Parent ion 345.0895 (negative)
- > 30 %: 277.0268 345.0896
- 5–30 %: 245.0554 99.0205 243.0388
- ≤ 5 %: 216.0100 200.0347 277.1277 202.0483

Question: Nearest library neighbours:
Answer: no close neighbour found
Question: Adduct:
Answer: [M-H]-
Question: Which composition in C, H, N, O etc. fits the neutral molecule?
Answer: C15H17F3N2O2S
Question: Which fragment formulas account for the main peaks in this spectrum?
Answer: 277.0268 C10H8F3N2O2S-, 243.0388 C10H6F3N2O2-, 216.0100 C9H5F3NS-, 99.0205 C3H3N2O2-
Question: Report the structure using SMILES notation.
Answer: C(N)(=O)CNC(=O)c1cc(C(F)(F)F)ccc1SC1CCCC1
Question: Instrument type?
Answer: Bruker timsTOF Pro 2
Question: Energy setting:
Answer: 20 eV
Question: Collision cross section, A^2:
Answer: 177.3
